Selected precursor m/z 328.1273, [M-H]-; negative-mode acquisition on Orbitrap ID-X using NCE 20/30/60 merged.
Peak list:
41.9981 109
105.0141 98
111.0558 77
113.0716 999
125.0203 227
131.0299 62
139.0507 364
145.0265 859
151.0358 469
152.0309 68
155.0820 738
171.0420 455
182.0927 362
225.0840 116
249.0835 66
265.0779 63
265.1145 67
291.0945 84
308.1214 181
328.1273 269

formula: C15H18F3N3O2
smiles: NC(CC(=O)NCC(=O)NC1CC1)Cc1cc(F)c(F)cc1F
